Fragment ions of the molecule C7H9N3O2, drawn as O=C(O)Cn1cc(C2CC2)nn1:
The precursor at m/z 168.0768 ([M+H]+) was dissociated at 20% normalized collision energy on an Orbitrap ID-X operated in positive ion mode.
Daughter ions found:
mass|Relative|Annotation
168.0768|100|C7H10N3O2+
94.0649|15|
58.0285|10|
67.0539|6|
86.0233|2|
96.0441|2|
110.0710|2|C5H8N3+
